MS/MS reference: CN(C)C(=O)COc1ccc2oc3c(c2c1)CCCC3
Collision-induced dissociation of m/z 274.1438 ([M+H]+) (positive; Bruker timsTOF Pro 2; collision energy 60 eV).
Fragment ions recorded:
- STRONG (above 30% of base peak): 160.053 131.050 115.055
- MEDIUM (5-30%): 128.063 187.076 143.050 91.055 104.062 103.055 145.066 173.060 127.055 171.081 134.036 117.070 77.039
CCS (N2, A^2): 171.4
